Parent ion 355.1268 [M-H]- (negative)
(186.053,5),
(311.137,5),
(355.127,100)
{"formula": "C17H19F3N2O3", "fragments": "311.137 C16H18F3N2O-; 186.053 C9H7F3N-", "smiles": "O=C(O)CC1CCCN(C(=O)c2cc(C3CC3)nc(C(F)(F)F)c2)C1", "instrument": "Orbitrap ID-X", "collision_energy": "NCE 20%"}
